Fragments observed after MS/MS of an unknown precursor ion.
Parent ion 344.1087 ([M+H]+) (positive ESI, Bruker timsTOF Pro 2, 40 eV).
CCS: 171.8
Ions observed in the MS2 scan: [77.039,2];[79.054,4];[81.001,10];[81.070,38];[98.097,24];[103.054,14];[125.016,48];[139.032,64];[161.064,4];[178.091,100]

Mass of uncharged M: 343.1009. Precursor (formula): C16H23ClNO3S+. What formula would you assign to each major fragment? 178.091 C7H16NO2S+, 139.032 C8H8Cl+, 125.016 C7H6Cl+. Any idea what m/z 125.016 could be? C7H6Cl+. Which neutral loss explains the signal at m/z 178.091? C9H7ClO. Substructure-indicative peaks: 125.016 = chlorobenzyl. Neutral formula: C16H22ClNO3S. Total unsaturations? 6. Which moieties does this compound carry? amide; benzene ring; aryl chloride. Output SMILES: CS(=O)(=O)C1CCCCC1NC(=O)CCc1ccc(Cl)cc1.
